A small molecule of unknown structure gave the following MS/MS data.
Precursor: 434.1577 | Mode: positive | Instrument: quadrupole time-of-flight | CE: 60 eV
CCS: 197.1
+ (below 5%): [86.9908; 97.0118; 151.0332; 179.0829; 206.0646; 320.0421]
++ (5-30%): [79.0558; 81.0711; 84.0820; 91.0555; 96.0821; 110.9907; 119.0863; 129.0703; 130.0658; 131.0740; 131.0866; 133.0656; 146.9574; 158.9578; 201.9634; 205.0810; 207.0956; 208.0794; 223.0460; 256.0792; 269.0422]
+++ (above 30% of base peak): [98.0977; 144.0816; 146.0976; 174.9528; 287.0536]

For [M+H]+ the neutral molecule weighs 434.1577 - 1.0073 = 433.1504.
The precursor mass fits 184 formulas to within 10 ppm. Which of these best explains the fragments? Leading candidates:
C18H28FN3O4S2 -0.2 ppm, 98%
C19H32NO4PS2 -1.4 ppm, 99%
C20H32ClNO3S2 -1.8 ppm, 99%
C21H27N3O3S2 +2.4 ppm, 98%
Tie-break: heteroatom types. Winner C21H27N3O3S2 (+2.4 ppm, RDBE 10); runner-up C19H32NO4PS2 needs more element kinds.
Can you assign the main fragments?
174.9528 C5H3O3S2+, loss of C16H25N3
146.0976 C10H12N+, loss of C11H16N2O3S2
144.0816 C10H10N+, loss of C11H18N2O3S2
131.0740 C9H9N+, loss of C12H19N2O3S2
119.0863 C9H11+, loss of C12H17N3O3S2
98.0977 C6H12N+, loss of C15H16N2O3S2
81.0711 C6H9+, loss of C15H19N3O3S2
Assign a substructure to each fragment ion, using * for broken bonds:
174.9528 *C(=O)c1sccc1S(*)(=O)=O
146.0976 *N1CCc2ccc(C)cc2C1
144.0816 *N1CCc2ccc(C)cc2C1
131.0740 *c1ccc2c(c1)CN(*)CC2
Output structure c1(C)ccc2c(c1)CN(S(=O)(=O)c1ccsc1C(=O)NCC1CCCCN1)CC2, formula C21H27N3O3S2.
